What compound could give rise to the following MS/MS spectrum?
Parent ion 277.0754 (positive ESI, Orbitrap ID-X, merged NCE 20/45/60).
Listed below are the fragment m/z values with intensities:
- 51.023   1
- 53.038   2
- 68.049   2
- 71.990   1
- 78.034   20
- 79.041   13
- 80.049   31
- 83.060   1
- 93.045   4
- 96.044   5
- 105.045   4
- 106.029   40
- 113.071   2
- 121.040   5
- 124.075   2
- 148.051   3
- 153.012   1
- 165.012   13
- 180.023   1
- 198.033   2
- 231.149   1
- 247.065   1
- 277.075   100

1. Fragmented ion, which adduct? [M+H]+
2. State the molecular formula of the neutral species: C12H12N4O2S
3. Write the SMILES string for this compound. C(=O)(Nc1nnc(C2CCOC2)s1)c1cccnc1
